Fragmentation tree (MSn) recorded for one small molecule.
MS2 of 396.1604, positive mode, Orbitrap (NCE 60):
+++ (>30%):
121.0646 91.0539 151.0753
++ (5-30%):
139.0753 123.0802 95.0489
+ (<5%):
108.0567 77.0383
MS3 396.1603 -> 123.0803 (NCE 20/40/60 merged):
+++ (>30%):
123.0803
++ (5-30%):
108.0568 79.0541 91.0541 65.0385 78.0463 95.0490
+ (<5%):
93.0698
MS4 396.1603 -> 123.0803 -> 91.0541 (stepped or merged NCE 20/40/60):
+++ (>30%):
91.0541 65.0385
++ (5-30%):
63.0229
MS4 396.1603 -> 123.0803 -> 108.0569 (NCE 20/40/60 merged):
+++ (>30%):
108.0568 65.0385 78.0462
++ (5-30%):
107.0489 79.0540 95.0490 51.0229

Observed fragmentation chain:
C23H23FNO4+ -(C15H12FNO3)-> C8H11O+ -(CH4O)-> C7H7+
C23H23FNO4+ -(C15H12FNO3)-> C8H11O+ -(CH3)-> C7H8O+
Q: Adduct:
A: [M+H]+
Q: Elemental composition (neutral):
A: C23H22FNO4
Q: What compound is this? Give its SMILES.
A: COc1ccc(OC)c(CN(C(C)=O)c2cc(F)ccc2Oc2ccccc2)c1
